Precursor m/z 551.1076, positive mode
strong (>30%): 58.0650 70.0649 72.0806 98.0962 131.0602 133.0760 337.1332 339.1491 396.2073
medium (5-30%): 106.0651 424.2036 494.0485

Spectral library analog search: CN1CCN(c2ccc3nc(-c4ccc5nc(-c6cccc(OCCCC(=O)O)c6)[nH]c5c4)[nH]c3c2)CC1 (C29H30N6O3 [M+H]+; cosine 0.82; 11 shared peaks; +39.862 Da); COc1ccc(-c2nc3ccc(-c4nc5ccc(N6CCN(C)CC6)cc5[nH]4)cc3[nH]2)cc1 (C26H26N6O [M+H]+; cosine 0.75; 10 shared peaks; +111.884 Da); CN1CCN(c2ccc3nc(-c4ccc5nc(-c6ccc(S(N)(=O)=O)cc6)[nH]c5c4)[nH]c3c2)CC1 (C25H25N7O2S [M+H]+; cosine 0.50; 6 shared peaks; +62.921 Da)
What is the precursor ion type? [M+H]+
Molecular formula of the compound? C25H23IN6O
Molecular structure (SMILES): CN1CCN(c2ccc3nc(-c4ccc5nc(-c6ccc(O)c(I)c6)[nH]c5c4)[nH]c3c2)CC1
Which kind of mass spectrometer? Orbitrap ID-X
Which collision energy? NCE 60%
